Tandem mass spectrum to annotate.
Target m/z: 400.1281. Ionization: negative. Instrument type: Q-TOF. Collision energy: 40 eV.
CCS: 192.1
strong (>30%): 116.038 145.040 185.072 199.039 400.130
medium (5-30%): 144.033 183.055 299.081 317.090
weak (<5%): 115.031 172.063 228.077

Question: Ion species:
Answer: [M-H]-
Question: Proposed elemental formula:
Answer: C21H18F3N3O2
Question: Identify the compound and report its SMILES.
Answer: CC(c1cccc(C(F)(F)F)c1)N(C(=O)c1n[nH]c2ccccc2c1=O)C1CC1
